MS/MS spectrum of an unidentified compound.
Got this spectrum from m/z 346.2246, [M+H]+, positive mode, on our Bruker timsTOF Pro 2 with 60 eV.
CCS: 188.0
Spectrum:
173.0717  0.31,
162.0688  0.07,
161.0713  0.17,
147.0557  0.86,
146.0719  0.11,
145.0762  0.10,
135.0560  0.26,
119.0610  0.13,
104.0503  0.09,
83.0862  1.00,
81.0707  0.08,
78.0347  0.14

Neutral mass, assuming [M+H]+: 346.2246 - 1.0073 = 345.2173 Da.
Accurate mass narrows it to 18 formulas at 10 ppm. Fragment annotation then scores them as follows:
C18H27N5O2 +2.5 ppm, 100%
C13H25F2N9 -8.0 ppm, 91%
C15H28F5N3 -8.7 ppm, 70%
C23H27N3 -9.2 ppm, 50%
C16H26F3N5 +9.5 ppm, 51%
The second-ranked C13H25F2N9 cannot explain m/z 162.0688, whereas C18H27N5O2 assigns it as C8H8N3O+.
C18H27N5O2 explains the most fragment signal, so it is taken as the formula (+2.5 ppm, 8 rings plus double bonds).
Main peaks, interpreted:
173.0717 C10H9N2O+, loss of C8H19N3O
161.0713 C9H9N2O+, loss of C9H19N3O
147.0557 C8H7N2O+, loss of C10H21N3O
146.0719 C8H8N3+, loss of C10H20N2O2
145.0762 C9H9N2+, loss of C9H19N3O2
135.0560 C7H7N2O+, loss of C11H21N3O
119.0610 C7H7N2+, loss of C11H21N3O2
83.0862 C6H11+, loss of C12H17N5O2
78.0347 C5H4N+, loss of C13H24N4O2
Explained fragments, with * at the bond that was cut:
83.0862 *C1CCCCC1
78.0347 *c1cccnc1*
Compound: CN(C(=O)N1CCN(c2ncccc2C(N)=O)CC1)C1CCCCC1; Formula: C18H27N5O2
